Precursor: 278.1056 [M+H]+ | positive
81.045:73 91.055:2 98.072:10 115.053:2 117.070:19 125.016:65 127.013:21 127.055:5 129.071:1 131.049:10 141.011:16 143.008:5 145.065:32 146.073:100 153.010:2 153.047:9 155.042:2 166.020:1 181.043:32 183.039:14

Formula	C14H16ClN3O
Fragments	181.043 C10H10ClO+; 145.065 C10H9O+; 141.011 C7H6ClO+; 131.049 C9H7O+; 125.016 C7H6Cl+; 117.070 C9H9+; 98.072 C4H8N3+; 81.045 C4H5N2+
Diagnostic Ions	125.016 = chlorobenzyl
Groups	secondary amine, benzene ring, imidazole, aryl chloride
Smiles	Clc1ccc2c(c1)OCCCC2NCc1ncc[nH]1
Instrument	Bruker timsTOF Pro 2
Collision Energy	40 eV
Ccs	159.9
